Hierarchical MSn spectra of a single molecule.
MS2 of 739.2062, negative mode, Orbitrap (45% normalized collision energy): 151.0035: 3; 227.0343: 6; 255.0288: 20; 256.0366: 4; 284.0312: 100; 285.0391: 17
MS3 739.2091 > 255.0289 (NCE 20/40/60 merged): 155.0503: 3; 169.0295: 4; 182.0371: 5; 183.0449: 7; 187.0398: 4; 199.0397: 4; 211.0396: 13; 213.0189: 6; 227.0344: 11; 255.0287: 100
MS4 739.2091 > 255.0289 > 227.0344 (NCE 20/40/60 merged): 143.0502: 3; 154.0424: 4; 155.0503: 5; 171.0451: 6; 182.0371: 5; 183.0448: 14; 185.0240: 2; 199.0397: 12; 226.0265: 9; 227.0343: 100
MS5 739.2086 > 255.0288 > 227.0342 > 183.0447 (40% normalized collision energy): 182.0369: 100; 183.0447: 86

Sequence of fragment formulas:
C33H39O19- -(C19H32O14)-> C14H7O5- -(CO)-> C13H7O4- -(CO2)-> C12H7O2-
Question: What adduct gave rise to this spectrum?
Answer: [M-H]-
Question: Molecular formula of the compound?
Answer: C33H40O19
Question: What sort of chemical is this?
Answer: Flavonoid glycosides
Question: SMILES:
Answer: CC1OC(OCC2OC(Oc3c(-c4ccc(O)cc4)oc4cc(O)cc(O)c4c3=O)C(OC3OC(C)C(O)C(O)C3O)C(O)C2O)C(O)C(O)C1O
Question: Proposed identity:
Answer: Clitorin
